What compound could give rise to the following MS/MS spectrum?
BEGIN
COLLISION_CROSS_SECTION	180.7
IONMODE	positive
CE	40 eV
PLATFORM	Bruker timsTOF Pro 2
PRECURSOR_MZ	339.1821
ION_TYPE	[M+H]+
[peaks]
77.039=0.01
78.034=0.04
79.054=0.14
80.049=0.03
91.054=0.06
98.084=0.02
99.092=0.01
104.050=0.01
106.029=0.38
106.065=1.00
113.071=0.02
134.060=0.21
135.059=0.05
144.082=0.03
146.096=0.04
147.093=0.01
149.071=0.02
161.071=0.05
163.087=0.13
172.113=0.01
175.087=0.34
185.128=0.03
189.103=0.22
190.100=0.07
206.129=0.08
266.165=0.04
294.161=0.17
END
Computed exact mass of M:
338.1743
Formula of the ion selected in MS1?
C19H23N4O2+
Note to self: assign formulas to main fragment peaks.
175.087 C10H11N2O+; 106.065 C7H8N+; 106.029 C6H4NO+
What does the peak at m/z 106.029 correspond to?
C6H4NO+
Q: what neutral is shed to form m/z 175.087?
C9H12N2O
Key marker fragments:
91.054 = benzyl/tropylium
Elemental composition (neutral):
C19H22N4O2
Ring/double-bond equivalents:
11
Which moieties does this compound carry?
amide, tertiary amine, benzene ring, pyridine
Compound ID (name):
2-phenyl-2-[4-(pyridine-4-carbonyl)-1,4-diazepan-1-yl]acetamide
Translate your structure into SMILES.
NC(=O)C(c1ccccc1)N1CCCN(C(=O)c2ccncc2)CC1
